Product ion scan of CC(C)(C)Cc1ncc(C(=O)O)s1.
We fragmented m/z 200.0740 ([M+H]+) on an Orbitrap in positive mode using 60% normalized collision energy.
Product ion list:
m=41.0384 i=18 <C3H5+>, m=54.0336 i=4, m=57.0696 i=100 <C4H9+>, m=57.9869 i=3, m=58.9947 i=74, m=70.9946 i=7, m=71.0487 i=3, m=98.0055 i=22 <C4H4NS+>, m=99.0134 i=7 <C4H5NS+>, m=100.0211 i=47 <C4H6NS+>, m=126.0004 i=16 <C5H4NOS+>, m=144.0110 i=21 <C5H6NO2S+>
